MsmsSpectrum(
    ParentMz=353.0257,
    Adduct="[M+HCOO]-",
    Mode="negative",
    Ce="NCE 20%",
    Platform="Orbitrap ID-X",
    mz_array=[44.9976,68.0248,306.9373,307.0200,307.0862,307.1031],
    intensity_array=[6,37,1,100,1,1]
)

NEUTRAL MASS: 308.0273
FRAGMENTS: 307.0200 C12H12BrN4O-, 68.0248 C2H2N3-
FORMULA: C12H13BrN4O
RDBE: 8
SMILES: CC(CNC(=O)c1cccc(Br)c1)n1cncn1
